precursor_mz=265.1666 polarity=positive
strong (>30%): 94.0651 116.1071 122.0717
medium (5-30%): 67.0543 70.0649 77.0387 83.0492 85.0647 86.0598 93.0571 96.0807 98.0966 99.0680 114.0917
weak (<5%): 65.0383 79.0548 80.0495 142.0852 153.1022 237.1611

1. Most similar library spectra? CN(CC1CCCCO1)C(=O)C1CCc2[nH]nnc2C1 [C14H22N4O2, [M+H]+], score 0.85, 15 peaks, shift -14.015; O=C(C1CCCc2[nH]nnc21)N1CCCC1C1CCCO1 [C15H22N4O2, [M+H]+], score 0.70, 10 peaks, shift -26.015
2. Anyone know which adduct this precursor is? [M+H]+
3. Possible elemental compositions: C10H21FN4O3 (-1.7 ppm), C13H20N4O2 (+2.6 ppm), C13H28OS2 (+4.4 ppm), C12H24O6 (+7.7 ppm); 7 CHNOPSFCl formulas within 10 ppm
4. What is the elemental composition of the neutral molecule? C13H20N4O2
5. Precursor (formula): C13H21N4O2+
6. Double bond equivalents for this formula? 6
7. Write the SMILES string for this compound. CN(CC1CCCO1)C(=O)C1CCc2[nH]nnc2C1
8. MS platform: Bruker timsTOF Pro 2
9. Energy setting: 40 eV
10. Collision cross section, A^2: 163.1
